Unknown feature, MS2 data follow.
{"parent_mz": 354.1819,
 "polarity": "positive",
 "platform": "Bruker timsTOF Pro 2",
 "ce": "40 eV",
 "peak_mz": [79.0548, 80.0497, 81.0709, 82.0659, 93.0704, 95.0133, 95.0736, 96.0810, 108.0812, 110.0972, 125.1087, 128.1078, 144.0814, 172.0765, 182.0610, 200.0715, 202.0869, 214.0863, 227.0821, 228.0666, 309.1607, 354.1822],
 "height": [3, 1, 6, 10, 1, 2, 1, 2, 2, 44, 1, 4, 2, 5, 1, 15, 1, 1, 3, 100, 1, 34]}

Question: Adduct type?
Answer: [M+H]+
Question: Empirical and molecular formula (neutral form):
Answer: C20H23N3O3
Question: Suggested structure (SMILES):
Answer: Cc1ccc(C(=O)NC2CN3CCC2CC3)cc1NC(=O)c1ccco1
Question: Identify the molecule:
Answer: N-[5-({1-azabicyclo[2.2.2]octan-3-yl}carbamoyl)-2-methylphenyl]furan-2-carboxamide
